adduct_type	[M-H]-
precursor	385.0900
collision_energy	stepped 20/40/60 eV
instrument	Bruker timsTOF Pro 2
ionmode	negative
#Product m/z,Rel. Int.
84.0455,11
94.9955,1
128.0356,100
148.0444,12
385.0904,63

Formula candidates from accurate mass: C16H22N2O5S2 (+0.7 ppm), C16H20ClFN4O2S (-1.8 ppm), C17H10N10O2 (-4.0 ppm), C11H20FN4O8P (-7.8 ppm); 178 CHNOPSFCl formulas within 10 ppm
Composition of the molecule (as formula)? C16H22N2O5S2
Annotate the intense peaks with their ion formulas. 148.0444 C5H10NO2S-, 128.0356 C5H6NO3-, 84.0455 C4H6NO-
Which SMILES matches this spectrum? C1(C(=O)NCCc2ccc(S(=O)(=O)N3CCCCC3)s2)CC1C(=O)O
